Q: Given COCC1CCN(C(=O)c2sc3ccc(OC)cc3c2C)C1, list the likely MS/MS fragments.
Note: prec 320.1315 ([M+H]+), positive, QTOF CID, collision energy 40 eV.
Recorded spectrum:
134.019:7[C8H6S+] 162.014:8[C9H6OS+] 177.038:31[C10H9OS+] 190.009:2[C10H6O2S+] 205.033:100[C11H9O2S+] 207.030:6
